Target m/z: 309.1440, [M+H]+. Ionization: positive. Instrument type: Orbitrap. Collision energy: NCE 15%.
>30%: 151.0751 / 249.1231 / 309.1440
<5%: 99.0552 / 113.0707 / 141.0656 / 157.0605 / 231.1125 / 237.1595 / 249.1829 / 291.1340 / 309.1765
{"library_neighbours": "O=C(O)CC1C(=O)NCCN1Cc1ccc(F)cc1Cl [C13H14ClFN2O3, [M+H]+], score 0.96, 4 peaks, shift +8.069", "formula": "C15H20N2O5", "neutral_losses": "C2H4O2 (acetic acid) to 249.1231", "smiles": "COc1cc(CN2CCNC(=O)C2CC(=O)O)cc(OC)c1"}
